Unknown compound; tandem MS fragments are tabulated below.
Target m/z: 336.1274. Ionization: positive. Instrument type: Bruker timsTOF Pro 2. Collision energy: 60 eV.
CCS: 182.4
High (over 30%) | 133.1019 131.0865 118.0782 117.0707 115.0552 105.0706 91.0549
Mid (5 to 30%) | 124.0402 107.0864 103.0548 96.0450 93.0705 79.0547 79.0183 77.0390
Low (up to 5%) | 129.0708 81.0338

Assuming [M+H]+, what neutral mass results? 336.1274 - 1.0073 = 335.1201 Da.
Accurate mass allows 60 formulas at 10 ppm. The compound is C17H21NO4S (+3.0 ppm, 8 rings plus double bonds).
Fragment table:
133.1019 C10H13+, loss of C7H9NO4S
131.0865 C10H11+, loss of C7H11NO4S
118.0782 C9H10+, loss of C8H12NO4S
117.0707 C9H9+, loss of C8H13NO4S
115.0552 C9H7+, loss of C8H15NO4S
105.0706 C8H9+, loss of C9H13NO4S
91.0549 C7H7+, loss of C10H15NO4S; benzyl/tropylium
Proposed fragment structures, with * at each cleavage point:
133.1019 *C(C)c1cc(C)cc(C)c1
131.0865 *C(C)c1cc(C)cc(C)c1
105.0706 *c1cc(C)cc(C)c1
Solution: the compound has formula C17H21NO4S and SMILES Cc1cc(C)cc(C(C)NC(=O)c2ccc(CS(C)(=O)=O)o2)c1.
